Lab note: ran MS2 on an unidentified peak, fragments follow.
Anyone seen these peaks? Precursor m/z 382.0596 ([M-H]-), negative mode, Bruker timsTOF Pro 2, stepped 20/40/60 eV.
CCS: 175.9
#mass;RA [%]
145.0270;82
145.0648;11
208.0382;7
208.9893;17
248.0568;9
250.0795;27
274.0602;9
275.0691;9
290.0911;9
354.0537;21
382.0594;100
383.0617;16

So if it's [M-H]-, the molecule itself is 382.0596 + 1.0073 = 383.0669 Da.
Taking C15H12F3N5O2S from the 166 candidates at 10 ppm (+1.3 ppm error, RDBE 11).
Consistent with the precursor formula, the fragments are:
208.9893 C7H4F3O2S-, loss of C8H7N5
145.0270 C7H4F3-, loss of C8H7N5O2S
Compound: Cc1nnnn1-c1cccc(NS(=O)(=O)c2ccccc2C(F)(F)F)c1; Formula: C15H12F3N5O2S
